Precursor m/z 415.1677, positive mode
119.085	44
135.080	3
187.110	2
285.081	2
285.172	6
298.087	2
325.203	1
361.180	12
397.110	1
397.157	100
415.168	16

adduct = [M+H]+
neutral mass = 414.1589
formula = C19H28Cl2N4O2
fragments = 397.157 C19H27Cl2N4O+; 361.180 C19H26ClN4O+; 285.172 C16H21N4O+
smiles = C(CCCCC(=O)NO)Cc1nc2cc(N(CCCl)CCCl)ccc2n1C
name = Tinostamustine
instrument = Orbitrap ID-X
collision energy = NCE 30
